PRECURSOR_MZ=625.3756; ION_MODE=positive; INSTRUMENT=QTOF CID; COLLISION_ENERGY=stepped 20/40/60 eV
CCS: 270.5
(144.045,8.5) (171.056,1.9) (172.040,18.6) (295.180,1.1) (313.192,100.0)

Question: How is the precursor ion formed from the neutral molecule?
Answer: [2M+H]+
Question: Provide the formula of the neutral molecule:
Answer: C19H24N2O2
Question: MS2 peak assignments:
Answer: 313.192 C19H25N2O2+, 172.040 C10H6NO2+, 144.045 C9H6NO+
Question: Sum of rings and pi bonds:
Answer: 9
Question: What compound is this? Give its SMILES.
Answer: O=C(NCCCC1CCCCC1)c1cc2ccccc2c(=O)[nH]1
